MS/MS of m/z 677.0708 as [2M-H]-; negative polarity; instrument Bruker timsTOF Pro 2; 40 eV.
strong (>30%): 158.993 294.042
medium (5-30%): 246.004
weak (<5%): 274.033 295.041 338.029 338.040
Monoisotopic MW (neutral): 339.0388. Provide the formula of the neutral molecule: C12H12F3NO5S. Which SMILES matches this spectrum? O=C(O)c1ccc(S(=O)(=O)N2CCC(O)C(F)(F)C2)cc1F.
